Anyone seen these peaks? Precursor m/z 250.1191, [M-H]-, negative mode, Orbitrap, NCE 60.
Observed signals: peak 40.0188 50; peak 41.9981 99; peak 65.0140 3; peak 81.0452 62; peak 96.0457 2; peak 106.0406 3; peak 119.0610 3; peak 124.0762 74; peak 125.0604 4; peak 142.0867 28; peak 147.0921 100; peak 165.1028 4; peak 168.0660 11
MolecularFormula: C12H17N3O3. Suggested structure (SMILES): Cc1cc(C(=O)NC2CCC(C(=O)O)CC2)n[nH]1.
